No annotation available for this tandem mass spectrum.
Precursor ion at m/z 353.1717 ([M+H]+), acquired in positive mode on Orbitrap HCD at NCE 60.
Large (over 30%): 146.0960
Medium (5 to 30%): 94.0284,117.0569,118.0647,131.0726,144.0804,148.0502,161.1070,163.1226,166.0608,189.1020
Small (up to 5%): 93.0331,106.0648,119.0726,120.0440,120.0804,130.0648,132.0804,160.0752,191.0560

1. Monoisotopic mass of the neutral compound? 352.1648
2. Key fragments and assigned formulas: 148.0502 C7H6N3O+, 146.0960 C10H12N+, 131.0726 C9H9N+
3. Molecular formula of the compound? C18H20N6O2
4. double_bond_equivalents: 12
5. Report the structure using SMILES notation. C(NC(=O)N1CCC(c2ccccn2)CC1)c1nc(-c2ccco2)n[nH]1
